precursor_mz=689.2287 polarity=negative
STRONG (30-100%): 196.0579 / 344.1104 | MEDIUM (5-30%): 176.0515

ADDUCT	[2M-H]-
FORMULA	C19H17F2NO3
FRAGMENTS	344.1104 C19H16F2NO3-, 196.0579 C10H8F2NO-, 176.0515 C10H7FNO-
SMILES	O=C(O)C(CNC(=O)C1CC1c1cccc(F)c1F)c1ccccc1
INSTRUMENT	Bruker timsTOF Pro 2
COLLISION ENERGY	20/40/60 eV combined
CCS	250.2
